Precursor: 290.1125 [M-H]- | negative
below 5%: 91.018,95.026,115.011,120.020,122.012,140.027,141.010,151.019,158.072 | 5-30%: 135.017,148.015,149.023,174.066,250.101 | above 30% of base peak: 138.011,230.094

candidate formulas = C13H20F2NO2P (-0.7 ppm), C12H16F3N3O2 (+1.1 ppm), C10H21F3NO3P (-4.6 ppm), C14H17N3O4 (-7.3 ppm), C14H23ClFNS (-8.9 ppm); 23 CHNOPSFCl formulas within 10 ppm
formula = C12H16F3N3O2
fragments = 230.094 C12H12N3O2-; 138.011 C5HFN3O-; 135.017 C4H2F3N2-
groups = amide; alcohol; imidazole; trifluoromethyl
smiles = O=C(NCC1CCCCC1O)c1nc[nH]c1C(F)(F)F
instrument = Bruker timsTOF Pro 2
collision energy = 40 eV
ccs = 162.5
